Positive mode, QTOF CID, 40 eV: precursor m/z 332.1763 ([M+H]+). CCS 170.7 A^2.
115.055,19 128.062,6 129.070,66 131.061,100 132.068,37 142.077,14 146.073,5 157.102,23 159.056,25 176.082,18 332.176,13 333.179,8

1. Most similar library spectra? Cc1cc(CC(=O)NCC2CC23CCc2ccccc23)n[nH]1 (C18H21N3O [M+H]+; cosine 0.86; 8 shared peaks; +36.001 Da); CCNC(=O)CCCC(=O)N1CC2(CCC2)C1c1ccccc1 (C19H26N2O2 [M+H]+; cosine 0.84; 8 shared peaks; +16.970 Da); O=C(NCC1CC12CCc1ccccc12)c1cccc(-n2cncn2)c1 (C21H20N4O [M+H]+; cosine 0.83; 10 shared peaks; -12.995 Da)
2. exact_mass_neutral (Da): 331.1685
3. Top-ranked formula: C21H21N3O
4. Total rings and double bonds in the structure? 13
5. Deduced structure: O=C(Cc1c[nH]c2ncccc12)NCC1CC12CCc1ccccc12
